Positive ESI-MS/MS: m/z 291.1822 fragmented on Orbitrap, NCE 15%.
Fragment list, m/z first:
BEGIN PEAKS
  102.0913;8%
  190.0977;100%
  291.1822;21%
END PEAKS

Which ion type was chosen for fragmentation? [M+H]+
Which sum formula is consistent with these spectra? C15H22N4O2
Structure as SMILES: COC1CCN(C(=O)NC2CCN(c3ccccn3)C2)C1
